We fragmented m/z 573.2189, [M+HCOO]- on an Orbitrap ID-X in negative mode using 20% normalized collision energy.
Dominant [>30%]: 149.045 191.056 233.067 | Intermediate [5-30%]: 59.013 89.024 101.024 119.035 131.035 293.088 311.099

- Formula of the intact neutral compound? C25H36O12
- Give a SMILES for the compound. OCC=CC#CC#CC=CCCC(CCO)OC1OC(CO)C(O)C(O)C1OC1OCC(O)C(O)C1O
- Exam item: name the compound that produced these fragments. Coreoside b
